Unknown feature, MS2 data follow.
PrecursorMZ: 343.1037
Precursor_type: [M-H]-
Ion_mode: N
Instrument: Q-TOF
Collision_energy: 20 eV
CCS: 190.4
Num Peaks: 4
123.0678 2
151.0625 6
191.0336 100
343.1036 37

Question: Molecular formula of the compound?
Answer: C17H17FN4OS
Question: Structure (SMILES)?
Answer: s1c(C(=O)NCc2nnc(C)n2C)cc(-c2ccc(F)cc2)c1C
